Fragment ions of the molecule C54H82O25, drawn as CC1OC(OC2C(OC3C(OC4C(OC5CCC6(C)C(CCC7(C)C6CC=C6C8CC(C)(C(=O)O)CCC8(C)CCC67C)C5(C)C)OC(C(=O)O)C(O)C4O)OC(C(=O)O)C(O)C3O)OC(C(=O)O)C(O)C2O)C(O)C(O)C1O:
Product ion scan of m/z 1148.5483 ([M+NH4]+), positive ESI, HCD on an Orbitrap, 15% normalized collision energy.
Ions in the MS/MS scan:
m/z 111.044 : 18%, 159.029 : 10%, 177.039 : 19%, 287.076 : 11%, 317.050 : 23%, 335.061 : 64%, 353.071 : 100%, 439.357 : 20%.
